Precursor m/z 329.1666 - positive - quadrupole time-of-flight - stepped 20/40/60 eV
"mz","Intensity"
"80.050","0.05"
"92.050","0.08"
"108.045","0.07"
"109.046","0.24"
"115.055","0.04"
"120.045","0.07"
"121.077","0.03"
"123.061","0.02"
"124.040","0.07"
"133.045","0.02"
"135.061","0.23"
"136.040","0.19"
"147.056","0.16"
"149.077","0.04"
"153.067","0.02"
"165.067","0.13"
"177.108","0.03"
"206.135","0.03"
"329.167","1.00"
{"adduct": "[M+H]+", "formula": "C19H21FN2O2", "smiles": "CC1(C)C(c2cccc(F)c2)CCN1Cc1ncccc1C(=O)O", "name": "2-{[3-(3-fluorophenyl)-2,2-dimethylpyrrolidin-1-yl]methyl}pyridine-3-carboxylic acid"}
